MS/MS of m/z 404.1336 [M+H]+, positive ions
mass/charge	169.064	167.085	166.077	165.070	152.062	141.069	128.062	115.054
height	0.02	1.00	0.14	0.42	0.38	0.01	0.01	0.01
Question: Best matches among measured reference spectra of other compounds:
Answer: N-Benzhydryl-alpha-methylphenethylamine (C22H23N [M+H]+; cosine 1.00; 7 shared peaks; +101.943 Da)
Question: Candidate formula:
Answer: C21H17N5O4
Question: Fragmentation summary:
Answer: 167.085 C13H11+, 166.077 C13H10+, 165.070 C13H9+
Question: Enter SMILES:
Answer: O=C(O)Cn1cnc2c(NC(=O)OC(c3ccccc3)c3ccccc3)ncnc21
Question: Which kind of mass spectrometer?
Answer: Orbitrap ID-X
Question: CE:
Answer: NCE 60
